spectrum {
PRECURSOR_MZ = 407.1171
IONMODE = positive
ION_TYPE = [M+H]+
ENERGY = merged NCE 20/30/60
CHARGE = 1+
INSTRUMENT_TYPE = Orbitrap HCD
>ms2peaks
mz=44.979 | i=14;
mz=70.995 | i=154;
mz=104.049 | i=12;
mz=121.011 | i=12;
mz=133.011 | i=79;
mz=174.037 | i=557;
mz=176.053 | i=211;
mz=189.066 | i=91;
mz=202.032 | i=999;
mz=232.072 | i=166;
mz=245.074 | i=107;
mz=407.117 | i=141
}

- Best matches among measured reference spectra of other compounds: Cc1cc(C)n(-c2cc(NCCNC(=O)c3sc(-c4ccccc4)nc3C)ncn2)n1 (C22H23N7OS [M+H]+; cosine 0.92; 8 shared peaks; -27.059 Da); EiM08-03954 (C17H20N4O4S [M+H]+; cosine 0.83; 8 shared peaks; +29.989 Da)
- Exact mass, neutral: 406.1100
- Which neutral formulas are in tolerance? C17H23FO8S (+0.1 ppm), C21H18N4O3S (-0.3 ppm), C16H18F4N4O2S (+2.9 ppm), C12H17F2N8O4P (+4.9 ppm); 98 CHNOPSFCl formulas within 5 ppm
- Neutral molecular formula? C21H18N4O3S
- Label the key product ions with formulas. 245.074 C13H13N2OS+; 232.072 C11H10N3O3+; 202.032 C11H8NOS+; 189.066 C10H9N2O2+; 176.053 C10H10NS+; 174.037 C10H8NS+
- Ring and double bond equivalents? 15
- Functional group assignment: amide, benzene ring, furan, thiazole
- Inferred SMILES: Cc1nc(-c2ccccc2)sc1C(=O)NCCn1nc(-c2ccco2)ccc1=O
